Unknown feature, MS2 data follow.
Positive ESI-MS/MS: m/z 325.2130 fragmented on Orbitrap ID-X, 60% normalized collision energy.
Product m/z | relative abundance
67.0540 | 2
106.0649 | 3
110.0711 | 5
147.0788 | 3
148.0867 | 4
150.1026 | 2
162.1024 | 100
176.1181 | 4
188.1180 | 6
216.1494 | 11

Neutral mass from [M+H]+: 325.2130 - 1.0073 = 324.2057 Da.
Got 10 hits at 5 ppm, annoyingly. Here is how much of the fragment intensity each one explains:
C10H28N8O2S +0.4 ppm, 2%
C18H24N6 -1.6 ppm, 100%
C20H27F3 -2.4 ppm, 2%
C17H28N2O4 +2.5 ppm, 4%
C15H30F2N2OS +3.2 ppm, 2%
Flag: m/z 162.1024 has no C17H28N2O4-derived formula; C18H24N6 gives C9H12N3+.
The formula C18H24N6 best accounts for the observed fragments, at -1.6 ppm and RDBE 10.
Breaking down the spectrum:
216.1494 C13H18N3+, loss of C5H7N3
188.1180 C11H14N3+, loss of C7H11N3
162.1024 C9H12N3+, loss of C9H13N3
148.0867 C8H10N3+, loss of C10H15N3
110.0711 C5H8N3+, loss of C13H17N3
Substructures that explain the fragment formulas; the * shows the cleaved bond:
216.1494 *C1CCN(c2ncnc3c2CCCC3)CC1
110.0711 *Nc1cc(C)ncn1
Assigned: 6-methyl-N-[1-(5,6,7,8-tetrahydroquinazolin-4-yl)piperidin-4-yl]pyrimidin-4-amine / C18H24N6 / Cc1cc(NC2CCN(c3ncnc4c3CCCC4)CC2)ncn1
